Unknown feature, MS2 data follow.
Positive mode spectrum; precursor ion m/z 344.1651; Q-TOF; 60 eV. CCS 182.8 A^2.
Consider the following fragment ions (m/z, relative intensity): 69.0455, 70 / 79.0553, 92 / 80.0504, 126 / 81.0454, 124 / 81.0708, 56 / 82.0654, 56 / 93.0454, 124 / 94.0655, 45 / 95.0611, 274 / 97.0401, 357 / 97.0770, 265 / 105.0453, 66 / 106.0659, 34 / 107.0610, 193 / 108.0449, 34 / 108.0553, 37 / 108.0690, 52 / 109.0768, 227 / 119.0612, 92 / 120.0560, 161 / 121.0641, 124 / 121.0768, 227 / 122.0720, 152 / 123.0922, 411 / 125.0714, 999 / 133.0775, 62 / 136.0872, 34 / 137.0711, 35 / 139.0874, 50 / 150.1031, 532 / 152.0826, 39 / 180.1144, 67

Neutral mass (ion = [M+H]+): 344.1651 - 1.0073 = 343.1578 Da.
48 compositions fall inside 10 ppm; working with C15H25N3O4S (+3.6 ppm; RDBE 5).
With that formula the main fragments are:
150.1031 C8H12N3+, loss of C7H14O4S
125.0714 C6H9N2O+, loss of C9H17NO3S
123.0922 C7H11N2+, loss of C8H15NO4S
97.0401 C4H5N2O+, loss of C11H21NO3S
95.0611 C5H7N2+, loss of C10H19NO4S
Interpreted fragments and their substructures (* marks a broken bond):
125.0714 *OC(*)c1cnn(CC)c1
123.0922 *CC(*)c1cnn(CC)c1
95.0611 *c1cnn(CC)c1
The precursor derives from 2-(1-ethyl-1H-pyrazol-4-yl)-4-[(oxan-4-yl)methanesulfonyl]morpholine (C15H25N3O4S), SMILES CCn1cc(C2CN(S(=O)(=O)CC3CCOCC3)CCO2)cn1.
